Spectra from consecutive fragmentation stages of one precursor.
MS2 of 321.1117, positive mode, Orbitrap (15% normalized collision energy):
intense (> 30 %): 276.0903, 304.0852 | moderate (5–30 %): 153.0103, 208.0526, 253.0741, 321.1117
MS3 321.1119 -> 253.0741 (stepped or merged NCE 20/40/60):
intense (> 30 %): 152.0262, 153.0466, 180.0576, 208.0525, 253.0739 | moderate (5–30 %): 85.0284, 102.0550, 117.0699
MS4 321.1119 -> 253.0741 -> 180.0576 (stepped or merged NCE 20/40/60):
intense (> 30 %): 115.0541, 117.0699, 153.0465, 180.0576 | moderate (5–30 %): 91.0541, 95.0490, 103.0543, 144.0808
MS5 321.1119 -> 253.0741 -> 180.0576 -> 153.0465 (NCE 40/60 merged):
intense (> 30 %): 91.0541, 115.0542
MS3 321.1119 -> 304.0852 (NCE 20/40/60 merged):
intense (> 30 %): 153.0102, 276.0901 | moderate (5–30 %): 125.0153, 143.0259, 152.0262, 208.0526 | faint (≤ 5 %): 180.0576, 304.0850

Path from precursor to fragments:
C15H18ClN4O2+ -(C3H4N2)-> C12H14ClN2O2+ -(C2H3NO2)-> C10H11ClN+ -(CHN)-> C9H10Cl+
C15H18ClN4O2+ -(H3N)-> C15H15ClN3O2+
Adduct	[M+H]+
Formula	C15H17ClN4O2
Smiles	Cc1cc(C(=O)NC(C)(Cn2cccn2)C(N)=O)ccc1Cl
